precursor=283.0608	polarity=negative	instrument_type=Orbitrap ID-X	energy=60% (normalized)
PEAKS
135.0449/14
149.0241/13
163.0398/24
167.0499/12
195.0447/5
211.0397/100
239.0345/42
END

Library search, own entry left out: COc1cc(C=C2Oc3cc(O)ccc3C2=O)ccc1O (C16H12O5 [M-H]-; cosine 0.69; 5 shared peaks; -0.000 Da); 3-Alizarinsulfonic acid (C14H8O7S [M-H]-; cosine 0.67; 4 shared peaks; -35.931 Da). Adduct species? [M-H]-. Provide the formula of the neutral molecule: C16H12O5. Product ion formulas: 239.0345 C14H7O4-, 163.0398 C9H7O3-, 149.0241 C8H5O3-, 135.0449 C8H7O2-.
